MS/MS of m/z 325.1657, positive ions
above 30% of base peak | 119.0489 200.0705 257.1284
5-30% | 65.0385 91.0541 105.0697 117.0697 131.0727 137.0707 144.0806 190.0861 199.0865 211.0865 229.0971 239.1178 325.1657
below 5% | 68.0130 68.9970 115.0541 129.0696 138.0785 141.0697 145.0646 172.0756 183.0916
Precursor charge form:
[M+H]+
Formula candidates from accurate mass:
C18H20N4O2 (-0.6 ppm), C9H22FN8O2P (-1.0 ppm), C10H22ClFN8O (-1.5 ppm); 18 CHNOPSFCl formulas within 5 ppm
Elemental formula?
C18H20N4O2
Key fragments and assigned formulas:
257.1284 C15H17N2O2+; 239.1178 C15H15N2O+; 211.0865 C13H11N2O+; 200.0705 C12H10NO2+; 137.0707 C7H9N2O+
Index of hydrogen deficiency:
11
Resolved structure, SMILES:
Cc1ccc(-c2cc(CC(=O)NCCCn3ccnc3)no2)cc1
Which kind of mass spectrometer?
Orbitrap ID-X, MSn scans merged into one pseudo-MS2
Collision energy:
NCE 20/30/40/60 merged
